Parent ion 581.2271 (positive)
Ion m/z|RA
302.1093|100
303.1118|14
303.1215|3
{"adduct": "[2M+Na]+", "formula": "C11H16F3N3O2", "instrument": "Bruker timsTOF Pro 2", "collision_energy": "40 eV", "ccs": "219.2"}
